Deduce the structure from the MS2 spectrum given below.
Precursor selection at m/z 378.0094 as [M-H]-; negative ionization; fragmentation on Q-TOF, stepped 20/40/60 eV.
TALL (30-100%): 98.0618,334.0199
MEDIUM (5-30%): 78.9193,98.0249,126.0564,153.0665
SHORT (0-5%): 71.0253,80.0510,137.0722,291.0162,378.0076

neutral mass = 379.0168
neutral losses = CO2 (carbon dioxide) to 334.0199
diagnostic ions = 78.9193 = bromide
formula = C15H14BrN3O4
groups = carboxylic acid; amide; benzene ring; aryl bromide
smiles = O=C(O)C1(C(=O)NCc2nc(-c3cccc(Br)c3)no2)CCC1
